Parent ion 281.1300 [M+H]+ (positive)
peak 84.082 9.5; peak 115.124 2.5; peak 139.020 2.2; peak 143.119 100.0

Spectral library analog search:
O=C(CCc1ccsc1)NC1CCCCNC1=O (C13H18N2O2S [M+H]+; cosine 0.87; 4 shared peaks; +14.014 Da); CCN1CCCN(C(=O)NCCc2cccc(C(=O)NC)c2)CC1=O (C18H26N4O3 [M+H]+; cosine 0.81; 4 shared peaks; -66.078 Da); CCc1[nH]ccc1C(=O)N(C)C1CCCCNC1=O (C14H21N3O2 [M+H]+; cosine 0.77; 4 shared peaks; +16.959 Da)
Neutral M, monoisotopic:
280.1223
Possible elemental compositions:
C16H21ClO2 (-1.0 ppm), C14H17FN2O3 (+1.4 ppm), C12H19F3N2S (+2.2 ppm), C14H17F5 (-8.3 ppm); 24 CHNOPSFCl formulas within 10 ppm
Formula:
C14H17FN2O3
Determine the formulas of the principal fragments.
143.119 C7H15N2O+; 84.082 C5H10N+
Identify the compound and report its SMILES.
CN(C(=O)c1c(O)cccc1F)C1CCCCNC1=O
MS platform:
Bruker timsTOF Pro 2
Which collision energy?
20 eV
CCS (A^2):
158.7
